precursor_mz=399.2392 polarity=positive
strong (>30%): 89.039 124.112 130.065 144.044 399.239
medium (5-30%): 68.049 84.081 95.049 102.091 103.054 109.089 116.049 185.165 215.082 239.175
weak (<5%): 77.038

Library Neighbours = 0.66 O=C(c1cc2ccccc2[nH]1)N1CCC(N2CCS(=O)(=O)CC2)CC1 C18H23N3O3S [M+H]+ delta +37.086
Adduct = [M+H]+
Candidate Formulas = C22H30N4O3 (+0.3 ppm), C20H32F2N4S (+0.9 ppm), C14H34N6O5S (+2.0 ppm), C19H37ClF2N2S (-3.7 ppm), C20H35N2O4P (-3.8 ppm); 30 CHNOPSFCl formulas within 5 ppm
Formula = C22H30N4O3
Fragments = 239.175 C13H23N2O2+, 215.082 C12H11N2O2+, 144.044 C9H6NO+, 124.112 C8H14N+, 116.049 C8H6N+, 95.049 C6H7O+, 84.081 C5H10N+, 68.049 C4H6N+
Smiles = CC1(O)CCN(C2CCN(C(=O)CCNC(=O)c3cc4ccccc4[nH]3)CC2)C1
Instrument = Orbitrap ID-X, MSn scans merged into one pseudo-MS2
Collision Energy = NCE 20/40/45/60 merged
